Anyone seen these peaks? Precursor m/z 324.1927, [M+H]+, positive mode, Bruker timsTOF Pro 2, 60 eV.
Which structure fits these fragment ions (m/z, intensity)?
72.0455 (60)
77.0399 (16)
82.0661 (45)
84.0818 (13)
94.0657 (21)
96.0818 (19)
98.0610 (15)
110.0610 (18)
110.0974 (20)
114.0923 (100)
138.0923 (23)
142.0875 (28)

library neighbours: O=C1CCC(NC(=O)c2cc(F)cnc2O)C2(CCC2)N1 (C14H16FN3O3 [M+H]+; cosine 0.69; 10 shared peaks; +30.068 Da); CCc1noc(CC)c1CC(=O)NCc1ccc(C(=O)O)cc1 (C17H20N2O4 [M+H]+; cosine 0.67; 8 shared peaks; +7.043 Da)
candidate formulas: C16H25N3O4 (+2.8 ppm), C13H29N3O4S (-7.6 ppm), C16H28ClF2NO (+8.3 ppm); 24 CHNOPSFCl formulas within 10 ppm
formula: C16H25N3O4
fragments: 142.0875 C7H12NO2+, 138.0923 C8H12NO+, 114.0923 C6H12NO+, 110.0974 C7H12N+, 96.0818 C6H10N+, 94.0657 C6H8N+, 82.0661 C5H8N+, 72.0455 C3H6NO+
smiles: CN(C)C(=O)C1CCC(C(=O)NC2CCC(=O)NC23CCC3)O1
